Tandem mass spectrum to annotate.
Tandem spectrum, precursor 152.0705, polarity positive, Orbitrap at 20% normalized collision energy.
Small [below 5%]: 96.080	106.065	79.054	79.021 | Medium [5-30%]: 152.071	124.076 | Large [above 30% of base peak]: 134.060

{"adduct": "[M+H-H2O]+", "neutral_losses": "H2O (water) to 134.060, CO (carbon monoxide) to 124.076", "formula": "C8H11NO3", "name": "pyridoxine", "smiles": "Cc1ncc(CO)c(CO)c1O"}
